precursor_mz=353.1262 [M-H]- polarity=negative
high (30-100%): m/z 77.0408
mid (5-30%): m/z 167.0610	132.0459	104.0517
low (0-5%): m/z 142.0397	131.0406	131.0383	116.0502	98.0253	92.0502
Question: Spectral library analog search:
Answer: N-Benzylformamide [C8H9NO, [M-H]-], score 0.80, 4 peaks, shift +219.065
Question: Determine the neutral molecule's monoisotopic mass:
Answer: 354.1328
Question: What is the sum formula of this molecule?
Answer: C18H18N4O4
Question: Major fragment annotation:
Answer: 167.0610 C11H7N2-; 98.0253 C4H4NO2-; 77.0408 C6H5-
Question: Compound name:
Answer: 3-methyl-N-[(3S,4S)-4-[(1-phenyl-1H-pyrazol-4-yl)oxy]oxolan-3-yl]-1,2-oxazole-4-carboxamide
Question: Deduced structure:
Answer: c1(C(=O)NC2COCC2Oc2cnn(-c3ccccc3)c2)conc1C
Question: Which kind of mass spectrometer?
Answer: Bruker timsTOF Pro 2
Question: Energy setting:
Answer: 60 eV
Question: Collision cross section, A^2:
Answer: 179.8
